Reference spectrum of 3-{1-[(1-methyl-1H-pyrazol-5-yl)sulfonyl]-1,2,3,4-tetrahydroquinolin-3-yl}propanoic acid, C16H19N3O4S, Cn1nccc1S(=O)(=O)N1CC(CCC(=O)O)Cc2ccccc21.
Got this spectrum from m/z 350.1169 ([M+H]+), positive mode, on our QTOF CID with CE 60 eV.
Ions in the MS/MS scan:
Tall (> 30 %)	144.081 [C10H10N+] 143.073 [C10H9N+] 130.065 [C9H8N+]
Medium (5–30 %)	132.081 [C9H10N+] 118.066 [C8H8N+] 83.060 [C4H7N2+] 115.055 [C9H7+] 117.057 [C8H7N+]
